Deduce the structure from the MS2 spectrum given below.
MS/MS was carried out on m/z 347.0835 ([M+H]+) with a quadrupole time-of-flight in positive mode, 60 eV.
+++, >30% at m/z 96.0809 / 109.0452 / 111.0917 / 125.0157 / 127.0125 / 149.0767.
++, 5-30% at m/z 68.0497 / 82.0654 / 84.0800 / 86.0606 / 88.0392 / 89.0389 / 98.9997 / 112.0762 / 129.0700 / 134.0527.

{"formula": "C14H19ClN2O4S", "smiles": "Cc1cc(S(=O)(=O)NC2CCN(CC(=O)O)CC2)ccc1Cl"}
